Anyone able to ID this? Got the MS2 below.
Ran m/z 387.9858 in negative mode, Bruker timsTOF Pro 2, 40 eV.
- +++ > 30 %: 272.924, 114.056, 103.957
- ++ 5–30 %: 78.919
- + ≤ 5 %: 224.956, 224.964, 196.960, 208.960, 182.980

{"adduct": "[M-H]-", "formula": "C14H16BrNO5S", "smiles": "O=C(O)C1CCN(C(=O)CS(=O)(=O)Cc2cccc(Br)c2)C1", "name": "1-{2-[(3-bromophenyl)methanesulfonyl]acetyl}pyrrolidine-3-carboxylic acid"}
